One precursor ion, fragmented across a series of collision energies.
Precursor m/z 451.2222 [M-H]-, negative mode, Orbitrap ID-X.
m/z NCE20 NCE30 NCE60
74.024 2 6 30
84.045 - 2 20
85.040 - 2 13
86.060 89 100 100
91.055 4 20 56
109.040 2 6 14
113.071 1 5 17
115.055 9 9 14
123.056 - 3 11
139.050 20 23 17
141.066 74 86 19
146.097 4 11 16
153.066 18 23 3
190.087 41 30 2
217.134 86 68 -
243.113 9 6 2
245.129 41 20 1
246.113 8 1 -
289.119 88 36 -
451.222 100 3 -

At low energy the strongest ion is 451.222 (C26H31N2O5-), but at high energy 86.060 (C4H8NO-) outgrows it.
fragments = 289.119 C15H17N2O4-, 245.129 C14H17N2O2-, 217.134 C13H17N2O-, 190.087 C11H12NO2-, 153.066 C7H9N2O2-, 146.097 C10H12N-, 141.066 C6H9N2O2-, 139.050 C6H7N2O2-
formula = C26H32N2O5
smiles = CCOC(=O)C(CCc1ccccc1)NC(C)C(=O)N(CC(=O)O)C1Cc2ccccc2C1
name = Delapril
